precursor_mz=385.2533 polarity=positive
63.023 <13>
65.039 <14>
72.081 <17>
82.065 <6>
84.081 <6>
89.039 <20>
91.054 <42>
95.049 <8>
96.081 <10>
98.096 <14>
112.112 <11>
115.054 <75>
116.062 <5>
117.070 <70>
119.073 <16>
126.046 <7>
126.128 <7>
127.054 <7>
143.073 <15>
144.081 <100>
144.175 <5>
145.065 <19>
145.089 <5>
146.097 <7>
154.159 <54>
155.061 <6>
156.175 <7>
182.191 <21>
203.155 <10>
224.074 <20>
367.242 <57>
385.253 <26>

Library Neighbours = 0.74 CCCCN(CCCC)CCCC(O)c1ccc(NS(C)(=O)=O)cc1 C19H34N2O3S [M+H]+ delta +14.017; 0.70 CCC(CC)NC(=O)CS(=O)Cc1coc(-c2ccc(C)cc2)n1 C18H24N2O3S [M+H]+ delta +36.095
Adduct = [M+H]+
Neutral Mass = 384.2447
Candidate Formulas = C17H35ClF2N4O (-1.9 ppm), C20H33F5O (+2.3 ppm), C18H33FN6S (-2.9 ppm), C20H36N2O3S (+3.5 ppm), C19H39Cl2FN2 (-3.7 ppm); 21 CHNOPSFCl formulas within 5 ppm
Formula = C20H36N2O3S
Diagnostic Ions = 91.054 = benzyl/tropylium
Class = Benzene and substituted derivatives / Phenylbutylamines
Name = Ibutilide
Smiles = CCCCCCCN(CC)CCCC(O)c1ccc(NS(C)(=O)=O)cc1
Instrument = Orbitrap ID-X, MSn scans merged into one pseudo-MS2
Collision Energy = merged NCE 20/30/40/60
